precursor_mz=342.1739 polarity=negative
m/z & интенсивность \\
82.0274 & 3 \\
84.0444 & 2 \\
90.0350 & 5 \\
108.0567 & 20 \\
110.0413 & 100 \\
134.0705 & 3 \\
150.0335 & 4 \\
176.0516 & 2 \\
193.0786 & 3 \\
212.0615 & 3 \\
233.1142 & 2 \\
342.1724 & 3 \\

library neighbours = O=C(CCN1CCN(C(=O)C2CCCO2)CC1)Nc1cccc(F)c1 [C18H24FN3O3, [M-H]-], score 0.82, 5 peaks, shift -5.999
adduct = [M-H]-
candidate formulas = C18H22FN5O (+1.0 ppm), C10H26FN7O3S (+2.9 ppm), C17H26FNO5 (+4.9 ppm), C13H31ClN3O3P (+5.9 ppm), C15H26FN5OS (-8.8 ppm); 36 CHNOPSFCl formulas within 10 ppm
formula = C18H22FN5O
groups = amide, tertiary amine, benzene ring, aryl fluoride
smiles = Cc1ccc(N2CCCN(CC(=O)Nc3cccc(F)c3)CC2)nn1
instrument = Bruker timsTOF Pro 2
collision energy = 40 eV
ccs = 188.7
